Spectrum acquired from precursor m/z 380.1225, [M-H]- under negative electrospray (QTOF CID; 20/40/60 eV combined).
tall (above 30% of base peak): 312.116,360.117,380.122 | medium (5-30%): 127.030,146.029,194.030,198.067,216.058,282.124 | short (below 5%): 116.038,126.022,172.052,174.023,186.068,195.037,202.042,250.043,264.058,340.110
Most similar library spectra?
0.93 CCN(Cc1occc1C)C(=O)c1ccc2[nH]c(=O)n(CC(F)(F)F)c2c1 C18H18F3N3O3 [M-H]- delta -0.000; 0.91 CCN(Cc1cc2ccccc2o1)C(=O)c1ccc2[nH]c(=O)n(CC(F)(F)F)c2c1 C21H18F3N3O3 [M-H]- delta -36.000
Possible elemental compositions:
C12H20FN5O8 (+0.5 ppm), C18H18F3N3O3 (-0.7 ppm), C15H25ClFN3O3S (+2.3 ppm), C11H18F3N9OS (-2.5 ppm), C21H23N3S2 (-9.3 ppm); 117 CHNOPSFCl formulas within 10 ppm
Empirical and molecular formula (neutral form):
C18H18F3N3O3
Interpreted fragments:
360.117 C18H16F2N3O3-, 340.110 C18H15FN3O3-, 312.116 C17H15FN3O2-, 282.124 C16H16N3O2-, 198.067 C11H8N3O-, 194.030 C9H4F2N2O-, 127.030 C8H3N2-
Enter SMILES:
c12ccc(C(=O)N(CC)Cc3occc3C)cc1[nH]c(=O)n2CC(F)(F)F
